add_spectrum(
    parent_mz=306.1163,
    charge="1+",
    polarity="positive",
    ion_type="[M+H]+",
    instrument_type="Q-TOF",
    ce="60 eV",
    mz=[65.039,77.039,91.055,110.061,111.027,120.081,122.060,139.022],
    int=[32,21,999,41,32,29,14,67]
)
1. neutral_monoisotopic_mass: 305.1086
2. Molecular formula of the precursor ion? C16H20NO3S+
3. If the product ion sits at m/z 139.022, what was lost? C9H13NO2
4. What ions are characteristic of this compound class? 77.039 = phenyl
5. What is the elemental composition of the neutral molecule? C16H19NO3S
6. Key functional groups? sulfone, benzene ring, pyridine
7. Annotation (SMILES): Cc1ccc(S(=O)(=O)CCCOc2ccc(C)nc2)cc1
8. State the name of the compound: 2-methyl-5-[3-(4-methylbenzenesulfonyl)propoxy]pyridine
